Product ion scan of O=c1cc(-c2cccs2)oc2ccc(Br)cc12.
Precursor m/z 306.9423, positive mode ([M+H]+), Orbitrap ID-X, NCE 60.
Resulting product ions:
dominant [> 30 %]: 109.0106; 200.0292; 227.0164; 228.0242
intermediate [5–30 %]: 92.0256; 108.0028; 110.9899; 120.0206; 134.9900; 142.9492; 170.9442; 171.0265; 172.0343; 172.9599; 198.9391; 306.9427
